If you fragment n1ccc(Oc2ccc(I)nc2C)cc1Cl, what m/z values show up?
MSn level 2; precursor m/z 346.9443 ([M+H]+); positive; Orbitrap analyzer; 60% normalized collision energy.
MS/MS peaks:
Major (over 30%):
219.0319 [C11H8ClN2O+], 130.0050 [C5H5ClNO+], 128.9972 [C5H4ClNO+], 101.0023, 91.0412 [C6H5N+]
Moderate (5 to 30%):
220.0397 [C11H9ClN2O+], 205.0163 [C10H6ClN2O+], 185.0707 [C11H9N2O+], 183.0552 [C11H7N2O+], 180.0211
Minor (up to 5%):
346.9442 [C11H9ClIN2O+], 155.0600 [C10H7N2+]
